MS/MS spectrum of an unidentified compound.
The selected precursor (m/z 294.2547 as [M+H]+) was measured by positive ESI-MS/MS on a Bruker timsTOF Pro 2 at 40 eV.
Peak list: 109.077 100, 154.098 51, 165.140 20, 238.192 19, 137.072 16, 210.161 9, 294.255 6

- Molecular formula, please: C17H31N3O
- Structure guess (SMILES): C(C)(C)Cn1nc(C)c(CC(=O)NC(C)(CC)CC)c1C
